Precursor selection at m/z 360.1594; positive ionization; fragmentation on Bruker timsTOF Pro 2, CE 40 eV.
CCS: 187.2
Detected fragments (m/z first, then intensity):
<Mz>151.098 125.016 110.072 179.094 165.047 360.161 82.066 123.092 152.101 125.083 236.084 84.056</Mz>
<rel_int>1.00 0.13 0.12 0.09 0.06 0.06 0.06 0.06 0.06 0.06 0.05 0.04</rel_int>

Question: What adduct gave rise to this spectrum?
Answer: [M+H]+
Question: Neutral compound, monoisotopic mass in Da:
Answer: 359.1513
Question: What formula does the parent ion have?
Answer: C18H23ClN5O+
Question: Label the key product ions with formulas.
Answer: 179.094 C8H11N4O+; 165.047 C10H10Cl+; 151.098 C7H11N4+; 125.016 C7H6Cl+; 110.072 C5H8N3+
Question: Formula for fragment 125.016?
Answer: C7H6Cl+
Question: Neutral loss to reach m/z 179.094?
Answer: C10H12ClN
Question: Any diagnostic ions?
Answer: 125.016 = chlorobenzyl
Question: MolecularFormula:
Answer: C18H22ClN5O
Question: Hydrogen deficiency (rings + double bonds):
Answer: 10
Question: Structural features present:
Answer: amide, tertiary amine, benzene ring, aryl chloride
Question: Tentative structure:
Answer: C1c2nnc(C)n2CC(C(=O)N2CC(Cc3ccccc3Cl)C2)N1C
